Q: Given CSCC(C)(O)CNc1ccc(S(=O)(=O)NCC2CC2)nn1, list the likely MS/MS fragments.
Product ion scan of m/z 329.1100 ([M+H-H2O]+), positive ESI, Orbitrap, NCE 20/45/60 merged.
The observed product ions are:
- ion at 55.0541, 0.19 C4H7+
- ion at 58.9948, 0.21 C2H3S+
- ion at 61.0104, 0.32 C2H5S+
- ion at 101.0416, 0.22 C5H9S+
- ion at 146.0711, 0.45 C8H8N3+
- ion at 148.0870, 0.18 C8H10N3+
- ion at 227.0597, 0.79 C8H11N4O2S+
- ion at 281.1069, 0.33 C12H17N4O2S+
- ion at 329.1100, 1.00 C13H21N4O2S2+
